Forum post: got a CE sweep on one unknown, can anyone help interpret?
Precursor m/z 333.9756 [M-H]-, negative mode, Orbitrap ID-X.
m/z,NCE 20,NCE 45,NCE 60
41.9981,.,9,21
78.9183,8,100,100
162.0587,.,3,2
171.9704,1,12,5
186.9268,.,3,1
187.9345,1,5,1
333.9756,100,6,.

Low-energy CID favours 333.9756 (C11H13BrNO4S-), whereas high-energy CID favours 78.9183 (Br-).
- What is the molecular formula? C11H14BrNO4S
- SMILES: C1(S(=O)(=O)NC(=O)c2coc(Br)c2)CCCCC1
